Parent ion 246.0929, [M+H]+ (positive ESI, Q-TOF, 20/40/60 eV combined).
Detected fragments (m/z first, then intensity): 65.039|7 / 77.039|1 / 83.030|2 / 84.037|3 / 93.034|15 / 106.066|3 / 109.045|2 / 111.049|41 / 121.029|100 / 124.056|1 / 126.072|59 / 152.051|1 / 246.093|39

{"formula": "C14H12FNO2", "smiles": "Cc1ccc(NC(=O)c2ccccc2O)cc1F"}
